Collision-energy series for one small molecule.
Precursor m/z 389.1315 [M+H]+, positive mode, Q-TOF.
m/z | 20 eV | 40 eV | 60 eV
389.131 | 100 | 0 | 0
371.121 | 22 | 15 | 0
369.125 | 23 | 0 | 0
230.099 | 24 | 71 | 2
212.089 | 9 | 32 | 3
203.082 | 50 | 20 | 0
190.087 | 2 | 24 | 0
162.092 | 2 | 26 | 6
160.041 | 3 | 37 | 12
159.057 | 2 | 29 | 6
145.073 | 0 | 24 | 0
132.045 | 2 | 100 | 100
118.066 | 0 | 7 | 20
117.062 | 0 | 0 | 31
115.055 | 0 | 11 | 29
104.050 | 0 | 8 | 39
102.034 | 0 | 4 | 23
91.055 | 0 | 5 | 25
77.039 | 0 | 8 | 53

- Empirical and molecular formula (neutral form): C20H18F2N2O4
- Annotated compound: 2-(1,2-benzoxazol-3-yl)-1-{2-[3-(difluoromethoxy)phenyl]morpholin-4-yl}ethan-1-one
- Translate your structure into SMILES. O=C(Cc1noc2ccccc12)N1CCOC(c2cccc(OC(F)F)c2)C1
